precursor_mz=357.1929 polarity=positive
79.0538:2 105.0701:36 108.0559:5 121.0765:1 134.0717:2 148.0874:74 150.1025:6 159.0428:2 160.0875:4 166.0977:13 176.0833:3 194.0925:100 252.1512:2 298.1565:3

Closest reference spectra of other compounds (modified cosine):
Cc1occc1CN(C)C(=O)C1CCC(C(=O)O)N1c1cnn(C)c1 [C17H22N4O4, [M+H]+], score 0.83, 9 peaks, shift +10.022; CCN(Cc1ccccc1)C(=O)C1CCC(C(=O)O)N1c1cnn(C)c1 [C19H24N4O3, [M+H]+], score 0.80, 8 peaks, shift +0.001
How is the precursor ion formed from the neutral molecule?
[M+H]+
Anyone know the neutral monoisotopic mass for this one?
356.1848
Elemental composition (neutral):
C19H24N4O3
Precursor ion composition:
C19H25N4O3+
Assign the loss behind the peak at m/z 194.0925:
C10H13NO
In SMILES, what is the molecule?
Cc1ccccc1CN(C)C(=O)C1CCC(C(=O)O)N1c1cnn(C)c1
Which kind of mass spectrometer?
Bruker timsTOF Pro 2
Collision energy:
40 eV
Collision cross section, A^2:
183.1
